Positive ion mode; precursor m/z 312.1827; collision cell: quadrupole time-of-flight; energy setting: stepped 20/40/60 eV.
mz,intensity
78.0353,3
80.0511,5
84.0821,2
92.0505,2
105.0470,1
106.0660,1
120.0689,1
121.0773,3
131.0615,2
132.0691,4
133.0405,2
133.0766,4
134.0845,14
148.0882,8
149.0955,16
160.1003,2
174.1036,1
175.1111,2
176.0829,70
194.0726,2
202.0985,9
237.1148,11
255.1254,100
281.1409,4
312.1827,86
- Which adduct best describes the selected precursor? [M+H]+
- What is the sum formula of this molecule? C17H21N5O
- Suggested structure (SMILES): CN1CCN(c2cc(CNC(=O)c3ccccn3)ccn2)CC1
